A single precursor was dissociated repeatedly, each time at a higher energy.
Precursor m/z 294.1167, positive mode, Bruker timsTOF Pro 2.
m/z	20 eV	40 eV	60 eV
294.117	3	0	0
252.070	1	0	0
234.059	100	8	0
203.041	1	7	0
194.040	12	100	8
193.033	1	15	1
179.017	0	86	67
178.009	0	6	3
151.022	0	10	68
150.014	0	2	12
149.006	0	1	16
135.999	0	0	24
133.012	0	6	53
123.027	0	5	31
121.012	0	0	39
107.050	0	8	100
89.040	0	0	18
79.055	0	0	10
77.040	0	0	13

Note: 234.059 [C12H12NO2S+] is the top peak at low CE, replaced by 107.050 [C7H7O+] once the energy is high.
1. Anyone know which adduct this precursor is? [M+H]+
2. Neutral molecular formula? C15H19NO3S
3. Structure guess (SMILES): c1(-c2ccc(OC)c(OC)c2)csc(COC(C)C)n1
